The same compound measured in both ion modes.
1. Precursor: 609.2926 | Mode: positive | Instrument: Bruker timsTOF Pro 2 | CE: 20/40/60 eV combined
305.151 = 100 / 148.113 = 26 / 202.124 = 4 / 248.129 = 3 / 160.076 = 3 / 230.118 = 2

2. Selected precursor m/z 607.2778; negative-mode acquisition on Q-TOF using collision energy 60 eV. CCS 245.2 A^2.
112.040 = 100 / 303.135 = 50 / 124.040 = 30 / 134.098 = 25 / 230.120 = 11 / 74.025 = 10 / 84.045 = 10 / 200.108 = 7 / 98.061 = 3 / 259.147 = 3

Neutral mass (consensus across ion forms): 304.1427 from 609.2926 as [2M+H]+, 304.1425 from 607.2778 as [2M-H]-
What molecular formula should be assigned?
C16H20N2O4
Annotate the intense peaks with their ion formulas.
from the [2M+H]+ precursor, 305.151 C16H21N2O4+; 202.124 C13H16NO+; 148.113 C10H14N+
Annotated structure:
O=C(O)CNC(=O)C1CC(=O)N(c2c(C)cc(C)cc2C)C1
Name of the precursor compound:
2-{[5-oxo-1-(2,4,6-trimethylphenyl)pyrrolidin-3-yl]formamido}acetic acid
